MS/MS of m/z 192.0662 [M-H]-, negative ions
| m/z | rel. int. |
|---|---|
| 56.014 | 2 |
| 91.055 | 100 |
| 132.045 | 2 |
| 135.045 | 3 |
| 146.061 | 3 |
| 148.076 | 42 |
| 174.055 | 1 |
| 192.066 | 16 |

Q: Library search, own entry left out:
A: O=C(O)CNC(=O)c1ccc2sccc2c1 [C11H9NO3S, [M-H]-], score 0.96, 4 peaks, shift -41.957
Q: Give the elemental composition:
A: C10H11NO3
Q: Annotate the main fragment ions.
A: 148.076 C9H10NO-, 146.061 C9H8NO-, 91.055 C7H7-
Q: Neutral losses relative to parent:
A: CO2 (carbon dioxide) to 148.076; CH2O2 (formic acid (or H2O + CO)) to 146.061
Q: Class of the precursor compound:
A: Benzene and substituted derivatives / Benzoic acids and derivatives
Q: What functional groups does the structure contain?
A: carboxylic acid, amide, benzene ring
Q: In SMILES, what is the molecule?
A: C(=O)(O)CNC(=O)c1ccccc1C
Q: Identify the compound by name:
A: 2-Methylhippuric acid
Q: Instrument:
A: Orbitrap ID-X
Q: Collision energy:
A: NCE 30
